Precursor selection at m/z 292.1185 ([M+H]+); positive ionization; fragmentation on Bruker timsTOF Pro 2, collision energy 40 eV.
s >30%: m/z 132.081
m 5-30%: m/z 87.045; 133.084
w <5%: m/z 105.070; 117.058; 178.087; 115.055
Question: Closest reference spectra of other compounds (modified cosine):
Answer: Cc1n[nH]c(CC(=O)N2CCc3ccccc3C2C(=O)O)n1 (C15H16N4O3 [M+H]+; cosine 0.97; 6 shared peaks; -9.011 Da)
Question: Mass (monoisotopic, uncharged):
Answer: 291.1107
Question: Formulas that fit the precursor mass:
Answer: C7H19ClFN5O4 (+0.9 ppm), C16H21NS2 (-1.1 ppm), C15H17NO5 (+1.9 ppm), C13H22FNOS2 (-5.0 ppm); 28 CHNOPSFCl formulas within 10 ppm
Question: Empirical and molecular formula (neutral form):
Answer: C15H17NO5
Question: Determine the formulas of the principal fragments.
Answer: 132.081 C9H10N+, 117.058 C8H7N+, 105.070 C8H9+, 87.045 C4H7O2+
Question: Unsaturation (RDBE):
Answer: 8
Question: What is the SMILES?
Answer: O=C(O)C1c2ccccc2CCN1C(=O)C1COCCO1
Question: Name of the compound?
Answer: 2-(1,4-dioxane-2-carbonyl)-1,2,3,4-tetrahydroisoquinoline-1-carboxylic acid
